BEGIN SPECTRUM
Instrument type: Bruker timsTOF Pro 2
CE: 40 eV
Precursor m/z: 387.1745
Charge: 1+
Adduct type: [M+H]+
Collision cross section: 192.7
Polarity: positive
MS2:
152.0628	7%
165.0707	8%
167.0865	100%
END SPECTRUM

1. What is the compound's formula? C21H26N2O3S
2. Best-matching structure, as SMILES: C1C(O)C(N2CCN(C(c3ccccc3)c3ccccc3)CC2)CS1(=O)=O
